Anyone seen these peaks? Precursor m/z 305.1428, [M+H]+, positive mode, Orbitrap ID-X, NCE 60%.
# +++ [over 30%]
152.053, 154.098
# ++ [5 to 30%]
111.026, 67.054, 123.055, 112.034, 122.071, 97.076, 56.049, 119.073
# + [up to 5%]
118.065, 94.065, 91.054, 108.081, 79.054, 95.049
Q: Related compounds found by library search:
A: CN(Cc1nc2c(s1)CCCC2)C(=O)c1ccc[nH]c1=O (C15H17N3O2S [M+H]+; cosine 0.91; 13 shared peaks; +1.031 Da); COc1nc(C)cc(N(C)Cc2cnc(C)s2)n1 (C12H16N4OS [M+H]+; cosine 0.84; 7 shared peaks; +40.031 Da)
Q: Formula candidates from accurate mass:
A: C15H20N4OS (-0.9 ppm), C13H22FN2O3P (+1.0 ppm), C16H26Cl2O (-1.8 ppm), C10H20F4N4S (+3.4 ppm); 17 CHNOPSFCl formulas within 5 ppm
Q: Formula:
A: C15H20N4OS
Q: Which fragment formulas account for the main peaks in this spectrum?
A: 154.098 C7H12N3O+; 152.053 C8H10NS+; 123.055 C6H7N2O+
Q: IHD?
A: 8
Q: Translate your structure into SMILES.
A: COc1nc(C)cc(N(C)Cc2nc3c(s2)CCCC3)n1
